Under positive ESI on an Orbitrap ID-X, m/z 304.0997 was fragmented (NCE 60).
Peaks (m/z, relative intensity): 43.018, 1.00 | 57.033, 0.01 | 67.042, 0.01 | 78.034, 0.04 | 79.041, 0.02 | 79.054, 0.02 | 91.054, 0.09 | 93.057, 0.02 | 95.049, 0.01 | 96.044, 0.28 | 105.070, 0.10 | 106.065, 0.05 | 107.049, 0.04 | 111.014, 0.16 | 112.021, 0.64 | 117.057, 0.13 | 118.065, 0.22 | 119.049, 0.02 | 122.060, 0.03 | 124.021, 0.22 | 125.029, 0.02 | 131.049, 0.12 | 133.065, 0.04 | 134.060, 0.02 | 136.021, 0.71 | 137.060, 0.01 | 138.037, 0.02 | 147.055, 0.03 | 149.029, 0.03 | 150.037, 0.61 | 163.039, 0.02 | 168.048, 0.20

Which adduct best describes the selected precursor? [M+H]+
Which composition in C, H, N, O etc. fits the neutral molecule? C16H17NO3S
What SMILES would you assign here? c1(C(C)=O)ccc(OCC(O)CSc2ccccn2)cc1
